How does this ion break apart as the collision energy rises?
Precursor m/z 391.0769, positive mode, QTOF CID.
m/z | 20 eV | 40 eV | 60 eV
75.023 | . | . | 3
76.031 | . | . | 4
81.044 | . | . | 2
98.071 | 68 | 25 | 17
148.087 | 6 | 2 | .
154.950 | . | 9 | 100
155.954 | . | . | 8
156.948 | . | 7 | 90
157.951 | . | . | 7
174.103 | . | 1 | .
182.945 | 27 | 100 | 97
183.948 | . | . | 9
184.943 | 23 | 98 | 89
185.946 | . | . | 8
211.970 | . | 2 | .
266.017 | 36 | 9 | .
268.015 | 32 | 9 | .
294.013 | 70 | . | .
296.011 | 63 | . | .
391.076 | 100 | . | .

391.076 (C17H20BrN4O2+) rules the low-energy spectrum, and 154.950 (C6H4Br+) rules the high-energy one.
Adduct: [M+H]+
Fragments: 294.013 C13H13BrNO2+, 266.017 C12H13BrNO+, 182.945 C7H4BrO+, 154.950 C6H4Br+, 98.071 C4H8N3+
Formula: C17H19BrN4O2
Smiles: Cn1ccc(NC(=O)C2CCN(C(=O)c3ccc(Br)cc3)CC2)n1
